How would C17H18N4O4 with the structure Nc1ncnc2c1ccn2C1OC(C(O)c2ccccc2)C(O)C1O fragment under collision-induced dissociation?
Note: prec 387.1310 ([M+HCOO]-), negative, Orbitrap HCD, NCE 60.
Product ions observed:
> 30 %:
44.9978 133.0516 [C6H5N4-]
5–30 %:
91.0298
≤ 5 %:
59.0134 [C2H3O2-] 106.0408
